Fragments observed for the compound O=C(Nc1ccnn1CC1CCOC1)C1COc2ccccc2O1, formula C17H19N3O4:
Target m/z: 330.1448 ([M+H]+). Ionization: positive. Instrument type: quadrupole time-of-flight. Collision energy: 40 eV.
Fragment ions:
strong (>30%): 222.124 [C11H16N3O2+]
medium (5-30%): 330.145 [C17H20N3O4+] 220.106 [C11H14N3O2+] 204.114 [C11H14N3O+] 194.092 [C9H12N3O2+] 168.113 [C8H14N3O+] 138.067 [C6H8N3O+] 109.040 [C5H5N2O+]
